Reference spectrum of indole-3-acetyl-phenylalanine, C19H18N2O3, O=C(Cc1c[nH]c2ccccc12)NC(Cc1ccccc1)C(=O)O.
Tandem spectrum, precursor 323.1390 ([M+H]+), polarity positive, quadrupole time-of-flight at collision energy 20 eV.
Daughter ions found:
120.0812 33 C8H10N+
130.0656 100 C9H8N+
166.0869 46 C9H12NO2+
277.1340 13 C18H17N2O+
323.1399 5 C19H19N2O3+
